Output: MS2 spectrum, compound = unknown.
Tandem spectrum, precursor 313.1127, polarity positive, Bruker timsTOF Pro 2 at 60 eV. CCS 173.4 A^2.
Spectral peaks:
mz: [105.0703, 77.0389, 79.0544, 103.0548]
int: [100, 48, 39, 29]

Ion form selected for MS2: [M+H]+. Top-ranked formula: C16H16N4OS. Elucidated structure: Cc1cccc(CS(=O)Cc2nnnn2-c2ccccc2)c1.
